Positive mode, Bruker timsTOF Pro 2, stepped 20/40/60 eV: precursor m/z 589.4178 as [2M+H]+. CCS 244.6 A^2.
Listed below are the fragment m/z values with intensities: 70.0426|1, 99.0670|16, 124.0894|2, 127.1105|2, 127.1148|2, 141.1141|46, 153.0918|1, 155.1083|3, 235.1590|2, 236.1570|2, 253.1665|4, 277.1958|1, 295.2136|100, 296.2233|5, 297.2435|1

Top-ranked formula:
C15H26N4O2
Unsaturation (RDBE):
5
Resolved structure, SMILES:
CC(C)C1OCCCC1C(=O)NCc1nncn1C(C)C
